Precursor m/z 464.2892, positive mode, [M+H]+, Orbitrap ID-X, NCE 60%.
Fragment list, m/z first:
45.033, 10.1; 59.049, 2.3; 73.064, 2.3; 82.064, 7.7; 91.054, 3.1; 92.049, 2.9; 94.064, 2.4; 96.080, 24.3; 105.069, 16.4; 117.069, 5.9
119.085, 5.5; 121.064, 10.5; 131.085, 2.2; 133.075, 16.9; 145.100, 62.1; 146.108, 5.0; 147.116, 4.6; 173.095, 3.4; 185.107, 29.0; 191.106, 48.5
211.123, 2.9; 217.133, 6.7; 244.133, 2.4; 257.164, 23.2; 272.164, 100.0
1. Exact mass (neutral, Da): 463.2835
2. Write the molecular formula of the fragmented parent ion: C28H38N3O3+
3. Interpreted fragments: 272.164 C17H22NO2+, 257.164 C16H21N2O+, 191.106 C12H15O2+, 185.107 C12H13N2+, 145.100 C11H13+, 133.075 C8H9N2+, 105.069 C8H9+, 96.080 C6H10N+
4. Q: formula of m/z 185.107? C12H13N2+
5. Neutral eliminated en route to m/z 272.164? C11H16N2O
6. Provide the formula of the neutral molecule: C28H37N3O3
7. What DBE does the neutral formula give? 12
8. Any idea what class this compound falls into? Organoheterocyclic compounds / Benzimidazoles
9. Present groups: carboxylic acid, tertiary amine, benzene ring, piperidine, imidazole
10. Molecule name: Bilastine
11. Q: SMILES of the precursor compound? CCOCCn1c(C2CCN(CCc3ccc(C(C)(C)C(=O)O)cc3)CC2)nc2ccccc21
